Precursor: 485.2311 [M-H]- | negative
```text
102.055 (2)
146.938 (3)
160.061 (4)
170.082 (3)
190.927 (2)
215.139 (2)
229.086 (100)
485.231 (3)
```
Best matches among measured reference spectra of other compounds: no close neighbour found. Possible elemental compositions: C18H40FN6O2PS2 (+1.6 ppm), C21H37F3N2O5S (+1.7 ppm), C26H34N2O7 (+3.7 ppm), C21H41Cl2FN4OS (+4.4 ppm); 103 CHNOPSFCl formulas within 5 ppm. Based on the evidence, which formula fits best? C26H34N2O7. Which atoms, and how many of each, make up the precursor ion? C26H33N2O7-. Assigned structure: Cc1c(OCC(=O)NC(CC(C)C)C(=O)NCCCC(=O)O)ccc2c3c(c(=O)oc12)CCCC3. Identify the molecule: EiM07-17383. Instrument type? Orbitrap ID-X. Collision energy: NCE 30%.
